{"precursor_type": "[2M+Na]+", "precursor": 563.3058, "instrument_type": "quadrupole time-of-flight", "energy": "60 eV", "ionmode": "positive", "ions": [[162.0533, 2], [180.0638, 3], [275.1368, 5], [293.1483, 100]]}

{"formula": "C13H22N2O4", "smiles": "O=C1CCCCN1CC(=O)N1CC(OC)CC1CO"}
